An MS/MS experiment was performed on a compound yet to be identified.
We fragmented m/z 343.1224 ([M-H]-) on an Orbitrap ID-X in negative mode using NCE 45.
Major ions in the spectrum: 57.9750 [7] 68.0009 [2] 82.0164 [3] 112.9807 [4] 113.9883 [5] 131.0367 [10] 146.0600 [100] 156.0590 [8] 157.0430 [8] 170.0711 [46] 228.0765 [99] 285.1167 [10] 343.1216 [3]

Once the [M-H]- adduct is accounted for, M = 343.1224 + 1.0073 = 344.1297 Da.
Against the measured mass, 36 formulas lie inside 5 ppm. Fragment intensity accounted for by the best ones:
C10H17FN10OS +1.5 ppm, 100%
C17H20N4O2S -3.0 ppm, 100%
C17H17FN4O3 +3.5 ppm, 86%
C9H22ClFN8OS -3.8 ppm, 67%
Candidate C17H20N4O2S preferred (-3.0 ppm, RDBE 10); candidates such as C10H17FN10OS achieve the same coverage only with more heteroatom kinds.
Main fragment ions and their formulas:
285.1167 C15H17N4S-, loss of C2H2O2
156.0590 C6H10N3S-, loss of C11H9NO2
146.0600 C9H8NO-, loss of C8H11N3OS
112.9807 C3HN2OS-, loss of C14H18N2O
Explained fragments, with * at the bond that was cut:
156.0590 *Nc1nnc(CC(C)C)s1
146.0600 *Oc1cccc2c1ccn2C
Formula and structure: C17H20N4O2S; C(c1nnc(NC(=O)COc2cccc3c2ccn3C)s1)C(C)C
